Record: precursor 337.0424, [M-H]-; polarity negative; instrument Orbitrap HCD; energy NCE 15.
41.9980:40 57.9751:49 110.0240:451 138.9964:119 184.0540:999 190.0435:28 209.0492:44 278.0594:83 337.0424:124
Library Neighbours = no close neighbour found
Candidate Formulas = C15H13Cl2FN4 (-1.3 ppm), C13H14N4O3S2 (-3.1 ppm), C11H14O12 (+3.4 ppm), C11H13F3N4OS2 (+4.1 ppm); 62 CHNOPSFCl formulas within 5 ppm
Formula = C13H14N4O3S2
Fragments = 184.0540 C7H10N3OS-; 138.9964 C5H3N2OS-; 110.0240 C5H4NO2-; 57.9751 CNS-; 41.9980 CNO-
Rdbe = 9
Groups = amide; furan; thiazole
Name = 2-{[(2-furoylamino)carbothioyl]amino}-N,N,4-trimethyl-1,3-thiazole-5-carboxamide
Smiles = Cc1nc(NC(=S)NC(=O)c2ccco2)sc1C(=O)N(C)C
